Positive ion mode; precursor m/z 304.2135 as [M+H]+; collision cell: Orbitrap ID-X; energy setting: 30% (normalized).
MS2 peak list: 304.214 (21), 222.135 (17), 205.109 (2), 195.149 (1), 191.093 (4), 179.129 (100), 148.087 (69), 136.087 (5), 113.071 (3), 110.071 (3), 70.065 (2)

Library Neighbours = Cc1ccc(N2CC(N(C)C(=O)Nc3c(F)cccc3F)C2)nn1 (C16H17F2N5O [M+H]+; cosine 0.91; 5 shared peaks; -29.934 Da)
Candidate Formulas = C16H25N5O (+1.0 ppm), C16H33NS2 (+2.6 ppm), C13H26FN5O2 (-2.7 ppm); 4 CHNOPSFCl formulas within 5 ppm
Formula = C16H25N5O
Precursor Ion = C16H26N5O+
Fragments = 222.135 C10H16N5O+, 191.093 C9H11N4O+, 179.129 C9H15N4+, 148.087 C8H10N3+, 136.087 C7H10N3+
Groups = urea
Smiles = Cc1ccc(N2CC(N(C)C(=O)NC3CCCCC3)C2)nn1
